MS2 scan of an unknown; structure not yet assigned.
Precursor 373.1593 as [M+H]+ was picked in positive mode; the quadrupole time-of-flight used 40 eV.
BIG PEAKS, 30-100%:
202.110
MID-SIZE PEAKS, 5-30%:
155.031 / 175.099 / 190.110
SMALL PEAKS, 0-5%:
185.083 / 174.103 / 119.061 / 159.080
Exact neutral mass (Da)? 372.1510
What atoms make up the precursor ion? C18H19F2N6O+
Main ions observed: 155.031 C8H5F2O+
The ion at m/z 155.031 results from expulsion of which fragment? C10H14N6
What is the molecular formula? C18H18F2N6O
Compound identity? 3-[5-(2,4-difluoro-5-methylbenzoyl)-2H,4H,5H,6H,7H-pyrazolo[4,3-c]pyridin-7-yl]-5-ethyl-4H-1,2,4-triazole
Give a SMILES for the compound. CCc1nnc(C2CN(C(=O)c3cc(C)c(F)cc3F)Cc3c[nH]nc32)[nH]1
